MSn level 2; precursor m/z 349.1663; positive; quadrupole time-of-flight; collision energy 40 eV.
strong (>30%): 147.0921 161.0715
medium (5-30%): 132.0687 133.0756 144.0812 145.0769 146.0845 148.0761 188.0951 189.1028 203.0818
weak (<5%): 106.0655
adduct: [M+H]+
neutral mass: 348.1586
formula: C20H20N4O2
rdbe: 13
smiles: Cc1[nH]c(=O)c(C#N)c(C)c1CCC(=O)Nc1ccc2ccn(C)c2c1
